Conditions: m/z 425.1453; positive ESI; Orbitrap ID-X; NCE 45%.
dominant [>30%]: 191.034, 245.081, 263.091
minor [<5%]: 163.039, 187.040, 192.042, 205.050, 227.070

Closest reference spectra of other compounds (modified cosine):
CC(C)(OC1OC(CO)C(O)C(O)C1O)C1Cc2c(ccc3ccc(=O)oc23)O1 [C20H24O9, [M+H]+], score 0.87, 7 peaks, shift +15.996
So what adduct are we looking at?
[M+H]+
Mass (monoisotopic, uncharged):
424.1369
Formula:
C20H24O10
What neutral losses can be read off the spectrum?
C6H10O5 (an anhydrohexose) to 263.091; C6H12O6 (a hexose) to 245.081
Calc. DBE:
9
Annotation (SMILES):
CC(C)(O)C1Cc2cc3ccc(=O)oc3c(OC3OC(CO)C(O)C(O)C3O)c2O1
Which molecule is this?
Rutarin
